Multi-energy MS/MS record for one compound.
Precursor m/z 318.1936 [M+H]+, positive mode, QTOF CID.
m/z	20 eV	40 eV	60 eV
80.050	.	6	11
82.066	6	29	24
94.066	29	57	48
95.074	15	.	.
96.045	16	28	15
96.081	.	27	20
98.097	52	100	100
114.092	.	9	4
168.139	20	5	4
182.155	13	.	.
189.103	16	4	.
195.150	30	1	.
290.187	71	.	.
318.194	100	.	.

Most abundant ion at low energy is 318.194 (C16H24N5O2+); at high energy it is 98.097 (C6H12N+).
Q: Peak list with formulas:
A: 182.155 C11H20NO+; 168.139 C10H18NO+; 98.097 C6H12N+; 96.081 C6H10N+; 96.045 C5H6NO+; 95.074 C6H9N+; 94.066 C6H8N+; 82.066 C5H8N+
Q: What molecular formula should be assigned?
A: C16H23N5O2
Q: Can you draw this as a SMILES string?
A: o1cccc1-c1nnn(CC2CCN(C(=O)C(C)(C)C)CC2)n1
